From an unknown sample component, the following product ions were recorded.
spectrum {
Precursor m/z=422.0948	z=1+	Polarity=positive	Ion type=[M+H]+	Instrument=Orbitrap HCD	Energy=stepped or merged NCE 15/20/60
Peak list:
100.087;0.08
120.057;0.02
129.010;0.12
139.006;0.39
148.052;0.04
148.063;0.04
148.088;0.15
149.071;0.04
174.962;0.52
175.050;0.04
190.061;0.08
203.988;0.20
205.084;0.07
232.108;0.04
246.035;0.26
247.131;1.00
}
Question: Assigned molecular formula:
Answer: C19H20ClN3O4S
Question: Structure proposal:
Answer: COc1ccc(-c2noc(CN(C(C)C)S(=O)(=O)c3ccc(Cl)cc3)n2)cc1
Question: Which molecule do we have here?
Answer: 4-chloro-N-isopropyl-N-{[3-(4-methoxyphenyl)-1,2,4-oxadiazol-5-yl]methyl}benzenesulfonamide
